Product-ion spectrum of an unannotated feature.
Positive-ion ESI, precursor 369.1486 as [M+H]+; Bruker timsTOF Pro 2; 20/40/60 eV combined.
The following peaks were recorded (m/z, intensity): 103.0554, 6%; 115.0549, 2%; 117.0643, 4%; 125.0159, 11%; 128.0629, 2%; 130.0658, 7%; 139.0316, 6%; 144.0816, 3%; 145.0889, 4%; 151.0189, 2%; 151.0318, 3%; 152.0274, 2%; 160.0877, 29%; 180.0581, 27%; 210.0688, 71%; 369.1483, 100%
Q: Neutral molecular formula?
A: C20H21ClN4O
Q: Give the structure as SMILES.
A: Cn1c(CN2CCOC(c3cccc(Cl)c3)C2)nnc1-c1ccccc1
